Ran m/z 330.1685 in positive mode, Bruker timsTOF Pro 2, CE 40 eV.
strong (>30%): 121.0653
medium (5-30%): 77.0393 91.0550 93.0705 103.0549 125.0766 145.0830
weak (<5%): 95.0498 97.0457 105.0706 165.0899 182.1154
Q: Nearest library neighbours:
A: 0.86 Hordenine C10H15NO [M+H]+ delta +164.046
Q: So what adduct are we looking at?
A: [M+H]+
Q: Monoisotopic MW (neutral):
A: 329.1603
Q: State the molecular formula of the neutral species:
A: C17H22F3NO2
Q: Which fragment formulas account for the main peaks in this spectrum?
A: 145.0830 C8H11F2+; 125.0766 C8H10F+; 121.0653 C8H9O+
Q: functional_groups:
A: amide, phenol, benzene ring, trifluoromethyl
Q: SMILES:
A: CC(C(=O)NCC1CCCC(C(F)(F)F)C1)c1cccc(O)c1
Q: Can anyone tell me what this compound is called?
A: 2-(3-hydroxyphenyl)-N-{[3-(trifluoromethyl)cyclohexyl]methyl}propanamide
